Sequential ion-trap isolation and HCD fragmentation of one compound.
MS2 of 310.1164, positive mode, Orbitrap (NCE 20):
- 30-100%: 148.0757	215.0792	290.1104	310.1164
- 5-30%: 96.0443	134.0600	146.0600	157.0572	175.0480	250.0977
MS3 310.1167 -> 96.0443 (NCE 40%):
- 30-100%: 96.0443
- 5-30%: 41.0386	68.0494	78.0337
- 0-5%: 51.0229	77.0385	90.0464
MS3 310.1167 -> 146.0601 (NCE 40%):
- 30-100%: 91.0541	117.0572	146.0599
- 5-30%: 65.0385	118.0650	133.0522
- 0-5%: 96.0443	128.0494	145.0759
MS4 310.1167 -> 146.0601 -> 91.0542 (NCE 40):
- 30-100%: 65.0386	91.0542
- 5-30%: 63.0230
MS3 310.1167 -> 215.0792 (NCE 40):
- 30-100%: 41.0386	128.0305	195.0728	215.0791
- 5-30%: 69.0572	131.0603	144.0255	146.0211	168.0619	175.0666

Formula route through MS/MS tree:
C15H15F3N3O+ -(C10H9F3N2)-> C5H6NO+
C15H15F3N3O+ -(C6H7F3N2)-> C9H8NO+ -(C2HNO)-> C7H7+
C15H15F3N3O+ -(C5H5NO)-> C10H10F3N2+
Ionized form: [M+H]+. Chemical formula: C15H14F3N3O. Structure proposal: FC(F)(F)c1cccnc1N1CC(COc2cccnc2)C1.
